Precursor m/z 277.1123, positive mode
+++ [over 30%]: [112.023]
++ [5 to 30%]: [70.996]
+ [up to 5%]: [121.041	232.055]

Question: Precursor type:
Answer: [M+H]+
Question: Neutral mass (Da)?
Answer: 276.1045
Question: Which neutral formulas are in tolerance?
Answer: C13H16N4OS (+2.0 ppm), C10H14F6N2 (-4.0 ppm), C7H18F2N4O3S (-6.3 ppm); 24 CHNOPSFCl formulas within 10 ppm
Question: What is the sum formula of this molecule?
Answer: C13H16N4OS
Question: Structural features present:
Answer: amide; pyridine; thiazole
Question: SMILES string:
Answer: O=C(c1ccc(NCc2csc(C)n2)nc1)N(C)C
Question: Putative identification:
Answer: N,N-dimethyl-6-{[(2-methyl-1,3-thiazol-4-yl)methyl]amino}pyridine-3-carboxamide
Question: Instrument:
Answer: Bruker timsTOF Pro 2
Question: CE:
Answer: 40 eV
Question: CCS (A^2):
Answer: 165.8
